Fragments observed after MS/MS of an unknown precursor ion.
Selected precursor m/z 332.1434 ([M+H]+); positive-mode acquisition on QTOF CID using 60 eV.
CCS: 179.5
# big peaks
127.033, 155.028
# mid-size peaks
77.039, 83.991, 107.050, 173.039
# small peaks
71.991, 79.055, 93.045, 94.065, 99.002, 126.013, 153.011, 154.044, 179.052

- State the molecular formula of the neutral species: C17H21N3O2S
- Molecule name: 4-(2,2-dimethyl-2,3,4,5-tetrahydro-1,4-benzoxazepine-4-carbonyl)-N-ethyl-1,3-thiazol-2-amine
- Best-matching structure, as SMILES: CCNc1nc(C(=O)N2Cc3ccccc3OC(C)(C)C2)cs1
